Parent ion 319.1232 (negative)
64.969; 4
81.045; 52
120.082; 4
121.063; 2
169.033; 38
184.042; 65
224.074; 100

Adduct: [M-H]-
Candidate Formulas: C15H20N4O2S (-0.7 ppm), C12H24ClF3N2S (+1.2 ppm), C23H16N2 (-2.7 ppm), C9H23Cl2FN6O (+3.2 ppm); 48 CHNOPSFCl formulas within 10 ppm
Formula: C15H20N4O2S
Smiles: CCc1cccc(S(=O)(=O)NCc2nnc(C)n2C2CC2)c1
Name: N-[(4-cyclopropyl-5-methyl-4H-1,2,4-triazol-3-yl)methyl]-3-ethylbenzene-1-sulfonamide
Instrument: Bruker timsTOF Pro 2
Collision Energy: 40 eV
Ccs: 178.3
